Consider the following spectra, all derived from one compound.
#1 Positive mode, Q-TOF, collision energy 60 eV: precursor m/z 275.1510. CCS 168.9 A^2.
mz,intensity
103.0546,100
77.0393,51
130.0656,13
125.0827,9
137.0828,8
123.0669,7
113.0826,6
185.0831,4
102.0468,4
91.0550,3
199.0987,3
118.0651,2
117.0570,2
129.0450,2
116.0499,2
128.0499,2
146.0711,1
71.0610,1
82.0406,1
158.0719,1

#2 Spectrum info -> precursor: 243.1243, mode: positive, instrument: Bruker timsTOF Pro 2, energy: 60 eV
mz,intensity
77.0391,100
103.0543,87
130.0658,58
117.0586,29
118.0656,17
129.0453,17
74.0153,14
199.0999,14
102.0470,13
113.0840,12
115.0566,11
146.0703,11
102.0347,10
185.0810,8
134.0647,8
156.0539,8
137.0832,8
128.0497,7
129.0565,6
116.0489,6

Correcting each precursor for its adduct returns 274.1437 from 275.1510 as [M+H]+, 274.1432 from 243.1243 as [M+H-CH3OH]+.
Give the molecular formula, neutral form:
C14H18N4O2
Major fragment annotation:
from the [M+H]+ precursor, 137.0828 C6H9N4+, 130.0656 C9H8N+, 123.0669 C5H7N4+, 103.0546 C8H7+, 77.0393 C6H5+
What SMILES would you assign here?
COC(C)(C(=O)Nc1nc(C)n(C)n1)c1ccccc1
